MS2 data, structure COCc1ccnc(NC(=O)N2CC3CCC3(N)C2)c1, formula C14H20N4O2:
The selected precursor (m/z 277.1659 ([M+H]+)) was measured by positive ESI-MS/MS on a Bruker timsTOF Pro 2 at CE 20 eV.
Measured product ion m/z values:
79.056 3
96.082 7
113.108 43
139.088 3
165.067 100
260.140 10
277.167 18
